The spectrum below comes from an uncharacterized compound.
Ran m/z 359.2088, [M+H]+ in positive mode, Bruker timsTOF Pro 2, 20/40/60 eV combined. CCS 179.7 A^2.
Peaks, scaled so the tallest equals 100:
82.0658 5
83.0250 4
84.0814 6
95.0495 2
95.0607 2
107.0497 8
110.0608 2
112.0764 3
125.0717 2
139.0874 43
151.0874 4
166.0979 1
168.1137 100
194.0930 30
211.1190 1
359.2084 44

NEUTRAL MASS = 358.2005
PRECURSOR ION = C19H27N4O3+
FRAGMENTS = 194.0930 C9H12N3O2+, 168.1137 C8H14N3O+, 139.0874 C7H11N2O+
DIAGNOSTIC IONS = 107.0497 = hydroxybenzyl, 84.0814 = tetrahydropyridinium (piperidine type)
FORMULA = C19H26N4O3
RDBE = 9
GROUPS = phenol; urea; benzene ring; piperidine
SMILES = Cc1noc(C2CCCN(C(=O)NC(C)CCc3ccc(O)cc3)C2)n1
